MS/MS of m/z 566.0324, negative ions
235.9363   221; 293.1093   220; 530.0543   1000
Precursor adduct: [M+Cl]-. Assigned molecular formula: C21H21F3IN3O2. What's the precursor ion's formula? C21H21ClF3IN3O2-. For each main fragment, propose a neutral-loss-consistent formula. 530.0543 C21H20F3IN3O2-. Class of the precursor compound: Benzoic acids and derivatives. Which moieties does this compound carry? amide, alcohol, secondary amine, aniline nitrogen, benzene ring, piperidine, aryl fluoride. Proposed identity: Cobimetinib. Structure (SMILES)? OC1(C2CCCCN2)CN(C(=O)c2ccc(F)c(F)c2Nc2ccc(I)cc2F)C1. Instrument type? Orbitrap ID-X. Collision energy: NCE 15%.
